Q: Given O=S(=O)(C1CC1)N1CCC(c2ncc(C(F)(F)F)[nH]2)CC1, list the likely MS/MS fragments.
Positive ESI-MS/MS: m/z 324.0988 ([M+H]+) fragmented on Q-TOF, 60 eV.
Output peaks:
Large, over 30%: 143.0423,163.0487 [C6H6F3N2+]
Medium, 5 to 30%: 82.0658 [C5H8N+],117.0267,130.0349,150.0411,157.0580,175.0483 [C7H6F3N2+]
